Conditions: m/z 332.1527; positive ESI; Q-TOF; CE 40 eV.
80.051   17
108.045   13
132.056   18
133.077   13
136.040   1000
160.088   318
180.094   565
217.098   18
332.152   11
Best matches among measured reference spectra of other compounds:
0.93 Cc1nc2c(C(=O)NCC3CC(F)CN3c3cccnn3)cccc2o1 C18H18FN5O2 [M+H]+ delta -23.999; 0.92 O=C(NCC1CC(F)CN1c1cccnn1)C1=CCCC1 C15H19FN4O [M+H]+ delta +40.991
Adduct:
[M+H]+
Monoisotopic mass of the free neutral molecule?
331.1445
Suggest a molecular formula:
C16H18FN5O2
Detected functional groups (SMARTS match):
amide, pyridine, pyrrolidine
Structure, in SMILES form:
O=C(NCC1CC(F)CN1c1cccnn1)c1cccn(C)c1=O
